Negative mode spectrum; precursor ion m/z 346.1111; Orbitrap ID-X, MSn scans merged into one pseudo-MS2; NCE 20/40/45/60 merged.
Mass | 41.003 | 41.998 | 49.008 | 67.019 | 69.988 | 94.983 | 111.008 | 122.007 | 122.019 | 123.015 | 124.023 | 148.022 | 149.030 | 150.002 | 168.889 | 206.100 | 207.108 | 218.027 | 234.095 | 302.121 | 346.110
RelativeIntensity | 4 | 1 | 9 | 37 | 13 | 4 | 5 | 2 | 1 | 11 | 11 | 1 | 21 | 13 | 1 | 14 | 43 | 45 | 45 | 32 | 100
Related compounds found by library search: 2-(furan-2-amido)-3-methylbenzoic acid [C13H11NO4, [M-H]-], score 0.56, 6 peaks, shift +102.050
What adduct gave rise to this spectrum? [M-H]-
Proposed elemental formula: C18H21NO4S
What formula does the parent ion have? C18H20NO4S-
Annotated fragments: 302.121 C17H20NO2S-, 234.095 C13H16NOS-, 218.027 C11H8NO2S-, 207.108 C12H17NS-, 67.019 C4H3O-
Losses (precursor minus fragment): CO2 (carbon dioxide) to 302.121
Give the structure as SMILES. CC(C)(C)C1CCc2c(sc(NC(=O)c3ccco3)c2C(=O)O)C1
Common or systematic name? CaCCinh-A01
